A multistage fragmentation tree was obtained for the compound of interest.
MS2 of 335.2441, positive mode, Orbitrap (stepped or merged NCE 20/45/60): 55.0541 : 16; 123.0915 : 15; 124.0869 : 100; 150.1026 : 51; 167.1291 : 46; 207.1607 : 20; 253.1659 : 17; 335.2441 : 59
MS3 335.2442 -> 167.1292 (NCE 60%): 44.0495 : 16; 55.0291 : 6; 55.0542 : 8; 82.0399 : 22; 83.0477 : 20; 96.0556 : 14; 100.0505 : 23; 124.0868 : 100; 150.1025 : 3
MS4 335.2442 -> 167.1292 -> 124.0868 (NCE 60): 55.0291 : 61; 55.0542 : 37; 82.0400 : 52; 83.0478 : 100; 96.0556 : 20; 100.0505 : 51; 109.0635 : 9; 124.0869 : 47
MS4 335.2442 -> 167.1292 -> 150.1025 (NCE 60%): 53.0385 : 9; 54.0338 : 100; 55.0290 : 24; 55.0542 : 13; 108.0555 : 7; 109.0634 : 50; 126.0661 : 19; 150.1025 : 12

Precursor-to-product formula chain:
C18H31N4O2+ -(C10H16O2)-> C8H15N4+ -(C2H5N)-> C6H10N3+
C18H31N4O2+ -(C10H16O2)-> C8H15N4+ -(H3N)-> C8H12N3+
Adduct: [M+H]+
Formula: C18H30N4O2
Smiles: N(C(=O)C(CC)OC1CCCCC1)C(C)c1nnc2n1CCCC2
